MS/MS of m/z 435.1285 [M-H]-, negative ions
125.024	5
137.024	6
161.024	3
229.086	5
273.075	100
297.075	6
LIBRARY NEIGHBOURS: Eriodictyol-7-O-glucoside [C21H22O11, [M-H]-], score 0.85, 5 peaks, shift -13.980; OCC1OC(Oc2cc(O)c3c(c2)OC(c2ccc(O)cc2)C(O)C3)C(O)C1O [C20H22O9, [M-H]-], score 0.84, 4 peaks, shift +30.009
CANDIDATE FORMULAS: C17H23ClF6N2O2 (+1.3 ppm), C12H23F3N6O6S (+1.3 ppm), C21H24O10 (-2.7 ppm), C13H24F4N6O2S2 (+4.5 ppm), C13H30FN4O5PS2 (-4.9 ppm); 132 CHNOPSFCl formulas within 5 ppm
FORMULA: C21H24O10
CLASS: Flavonoid glycosides
GROUPS: phenol; alcohol; glycoside; benzene ring
SMILES: OCC1OC(Oc2cc(O)c3c(c2)OC(c2ccc(O)cc2)C(O)C3)C(O)C(O)C1O
REPORTED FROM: Wisteria floribunda
INSTRUMENT: Orbitrap ID-X
COLLISION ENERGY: NCE 30%
